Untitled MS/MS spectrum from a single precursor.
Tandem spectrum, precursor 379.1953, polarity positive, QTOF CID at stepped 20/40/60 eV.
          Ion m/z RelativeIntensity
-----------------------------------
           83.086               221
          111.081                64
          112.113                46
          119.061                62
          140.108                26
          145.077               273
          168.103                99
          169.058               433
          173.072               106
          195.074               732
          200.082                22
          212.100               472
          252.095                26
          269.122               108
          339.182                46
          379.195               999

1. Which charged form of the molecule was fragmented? [M+H]+
2. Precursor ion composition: C19H25F2N4O2+
3. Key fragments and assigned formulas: 339.182 C19H23N4O2+, 269.122 C12H15F2N4O+, 212.100 C10H12F2N3+, 195.074 C10H9F2N2+, 169.058 C8H7F2N2+, 168.103 C9H14NO2+, 111.081 C7H11O+, 83.086 C6H11+
4. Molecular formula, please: C19H24F2N4O2
5. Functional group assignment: amide, benzene ring, imidazole
6. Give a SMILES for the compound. CC(NC(=O)CNC(=O)C1CCCCC1)c1nc2ccccc2n1C(F)F
